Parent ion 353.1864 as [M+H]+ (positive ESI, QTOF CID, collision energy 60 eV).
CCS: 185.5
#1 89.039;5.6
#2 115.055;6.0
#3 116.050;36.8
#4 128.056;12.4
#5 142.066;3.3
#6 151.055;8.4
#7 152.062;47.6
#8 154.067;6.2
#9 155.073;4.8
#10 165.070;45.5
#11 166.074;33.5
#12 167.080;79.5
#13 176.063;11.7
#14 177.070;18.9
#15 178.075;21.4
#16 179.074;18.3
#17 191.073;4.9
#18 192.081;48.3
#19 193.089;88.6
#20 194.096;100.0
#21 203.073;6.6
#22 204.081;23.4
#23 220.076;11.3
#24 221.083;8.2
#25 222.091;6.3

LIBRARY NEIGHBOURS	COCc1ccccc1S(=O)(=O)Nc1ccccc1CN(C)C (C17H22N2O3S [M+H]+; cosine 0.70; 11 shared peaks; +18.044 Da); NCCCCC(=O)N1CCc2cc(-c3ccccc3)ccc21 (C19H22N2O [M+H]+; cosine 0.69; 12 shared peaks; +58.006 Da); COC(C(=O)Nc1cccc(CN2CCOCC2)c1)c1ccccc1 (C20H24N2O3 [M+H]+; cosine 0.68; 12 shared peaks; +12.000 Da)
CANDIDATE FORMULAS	C12H26FN6O3P (+0.9 ppm), C14H30ClN4O2P (-1.0 ppm), C21H24N2O3 (+1.2 ppm), C18H31ClF2S (-3.4 ppm); 48 CHNOPSFCl formulas within 10 ppm
FORMULA	C21H24N2O3
SMILES	N#Cc1ccccc1COc1cccc(CNCC2(O)CCOCC2)c1
